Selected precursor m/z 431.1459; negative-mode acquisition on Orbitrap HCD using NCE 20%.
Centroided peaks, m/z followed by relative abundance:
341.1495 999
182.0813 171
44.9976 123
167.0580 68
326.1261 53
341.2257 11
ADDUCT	[M+HCOO]-
FORMULA	C20H22N2O6
SMILES	COc1cc(N2CC(CNC(=O)c3ccccc3)OC2=O)cc(OC)c1OC
